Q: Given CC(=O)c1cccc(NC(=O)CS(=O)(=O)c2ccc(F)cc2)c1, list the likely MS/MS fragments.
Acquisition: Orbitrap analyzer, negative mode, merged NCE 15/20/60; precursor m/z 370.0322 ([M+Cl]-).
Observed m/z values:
big peaks (above 30% of base peak): 173.0069 334.0545 [C16H13FNO4S-] | mid-size peaks (5-30%): 63.9618 [O2S-] 78.9853 [CH3O2S-] 111.0245 198.9861 | small peaks (below 5%): 134.0604 [C8H8NO-] 157.9834
